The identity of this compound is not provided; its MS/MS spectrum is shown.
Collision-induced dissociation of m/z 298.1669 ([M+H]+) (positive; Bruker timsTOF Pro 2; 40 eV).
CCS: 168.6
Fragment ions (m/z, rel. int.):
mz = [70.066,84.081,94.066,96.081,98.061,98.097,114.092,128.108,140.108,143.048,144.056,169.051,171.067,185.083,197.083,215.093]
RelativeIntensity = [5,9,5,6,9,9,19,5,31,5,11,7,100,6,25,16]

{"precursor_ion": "C16H20N5O+", "formula": "C16H19N5O", "rdbe": "10", "groups": "tertiary amine; aniline nitrogen; nitrile; pyridine; morpholine; imidazole", "smiles": "N#Cc1c(NCC2CN(C3CC3)CCO2)nc2ccccn12"}
